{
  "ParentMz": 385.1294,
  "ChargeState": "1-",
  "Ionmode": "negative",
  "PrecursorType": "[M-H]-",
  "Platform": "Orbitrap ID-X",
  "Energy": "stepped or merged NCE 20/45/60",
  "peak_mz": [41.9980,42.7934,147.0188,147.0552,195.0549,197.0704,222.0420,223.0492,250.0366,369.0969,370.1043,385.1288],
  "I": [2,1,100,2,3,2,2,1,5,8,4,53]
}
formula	C22H18N4O3
smiles	CN(C)c1ccc(NC(=O)c2cccc(N3C(=O)c4cccnc4C3=O)c2)cc1
